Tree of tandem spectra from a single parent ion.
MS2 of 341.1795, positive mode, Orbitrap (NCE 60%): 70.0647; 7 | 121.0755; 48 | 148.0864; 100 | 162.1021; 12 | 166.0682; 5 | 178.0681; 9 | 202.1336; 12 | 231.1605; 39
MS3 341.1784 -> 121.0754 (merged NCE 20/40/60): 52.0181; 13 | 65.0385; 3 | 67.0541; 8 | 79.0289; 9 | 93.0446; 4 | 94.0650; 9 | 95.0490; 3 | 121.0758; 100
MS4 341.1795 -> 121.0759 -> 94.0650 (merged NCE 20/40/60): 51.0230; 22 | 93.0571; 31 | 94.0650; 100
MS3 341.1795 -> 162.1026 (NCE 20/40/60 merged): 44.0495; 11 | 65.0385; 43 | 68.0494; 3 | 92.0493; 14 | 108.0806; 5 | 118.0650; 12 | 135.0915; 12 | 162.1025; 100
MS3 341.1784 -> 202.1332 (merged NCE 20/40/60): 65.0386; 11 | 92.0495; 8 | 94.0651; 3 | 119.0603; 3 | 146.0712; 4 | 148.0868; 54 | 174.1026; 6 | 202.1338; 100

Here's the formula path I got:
C19H25N4S+ -(C12H16N2S)-> C7H9N2+ -(CHN)-> C6H8N+
C19H25N4S+ -(C10H13NS)-> C9H12N3+
C19H25N4S+ -(C7H9NS)-> C12H16N3+
Question: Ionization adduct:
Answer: [M+H]+
Question: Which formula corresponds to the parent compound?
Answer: C19H24N4S
Question: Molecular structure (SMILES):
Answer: c1nc(C2CC2)cc(N2CCC(N3CCc4sccc4C3)CC2)n1
